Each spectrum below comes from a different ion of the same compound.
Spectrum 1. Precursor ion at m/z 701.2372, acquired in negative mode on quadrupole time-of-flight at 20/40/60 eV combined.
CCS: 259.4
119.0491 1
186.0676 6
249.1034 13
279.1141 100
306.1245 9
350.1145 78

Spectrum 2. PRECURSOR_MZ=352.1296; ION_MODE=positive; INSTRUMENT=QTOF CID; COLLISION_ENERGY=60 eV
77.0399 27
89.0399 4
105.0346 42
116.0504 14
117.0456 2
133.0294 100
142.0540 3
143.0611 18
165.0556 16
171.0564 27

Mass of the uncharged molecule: 351.1222 from 701.2372 as [2M-H]-; 351.1223 from 352.1296 as [M+H]+.
Q: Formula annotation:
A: C19H17N3O4
Q: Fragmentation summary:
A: from the [M+H]+ precursor, 171.0564 C10H7N2O+, 143.0611 C9H7N2+, 133.0294 C8H5O2+, 105.0346 C7H5O+, 77.0399 C6H5+
Q: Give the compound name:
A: 2-methoxy-5-({[4-(1H-pyrazol-1-yl)phenyl]formamido}methyl)benzoic acid
Q: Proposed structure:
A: COc1ccc(CNC(=O)c2ccc(-n3cccn3)cc2)cc1C(=O)O
